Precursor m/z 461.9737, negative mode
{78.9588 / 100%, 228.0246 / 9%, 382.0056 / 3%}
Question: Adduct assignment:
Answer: [M-H]-
Question: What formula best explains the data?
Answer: C15H9ClF6NO5P
Question: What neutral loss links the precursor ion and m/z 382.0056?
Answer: CHClO2
Question: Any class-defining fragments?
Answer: 78.9588 = metaphosphate
Question: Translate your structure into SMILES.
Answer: O=C(Nc1cc(C(F)(F)F)cc(C(F)(F)F)c1)c1cc(Cl)ccc1OP(=O)(O)O
Question: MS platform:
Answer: Orbitrap ID-X
Question: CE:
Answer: NCE 60
